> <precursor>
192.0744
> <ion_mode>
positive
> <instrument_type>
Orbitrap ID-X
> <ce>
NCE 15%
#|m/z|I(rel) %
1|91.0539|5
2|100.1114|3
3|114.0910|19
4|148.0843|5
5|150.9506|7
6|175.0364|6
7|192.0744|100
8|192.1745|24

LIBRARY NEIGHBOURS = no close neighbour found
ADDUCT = [M+Na]+
NEUTRAL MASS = 169.0851
FORMULA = C7H11N3O2
PRECURSOR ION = C7H11N3NaO2+
FRAGMENTS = 148.0843 C6H11N3Na+
NAME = 5-methyl-1-(propan-2-yl)-1H-1,2,3-triazole-4-carboxylic acid
SMILES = Cc1c(C(=O)O)nnn1C(C)C
